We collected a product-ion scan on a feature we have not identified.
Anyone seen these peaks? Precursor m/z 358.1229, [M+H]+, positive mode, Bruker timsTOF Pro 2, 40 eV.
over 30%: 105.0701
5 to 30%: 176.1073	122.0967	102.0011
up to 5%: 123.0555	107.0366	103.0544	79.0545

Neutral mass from [M+H]+: 358.1229 - 1.0073 = 357.1156 Da.
Formula: C18H19N3O3S, +2.6 ppm, RDBE 11 (one of 86 candidates at 10 ppm).
Fragments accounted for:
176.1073 C11H14NO+, loss of C7H6N2O2S
123.0555 C6H7N2O+, loss of C12H13NO2S
122.0967 C8H12N+, loss of C10H8N2O3S
105.0701 C8H9+, loss of C10H11N3O3S
102.0011 C3H4NOS+, loss of C15H16N2O2
Candidate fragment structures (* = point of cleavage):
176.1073 *CCC(=O)NCCc1ccccc1
122.0967 *NCCc1ccccc1
105.0701 *CCc1ccccc1
102.0011 *NC(=O)CCS*
The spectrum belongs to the C18H19N3O3S compound Cc1occc1-c1nnc(SCCC(=O)NCCc2ccccc2)o1.
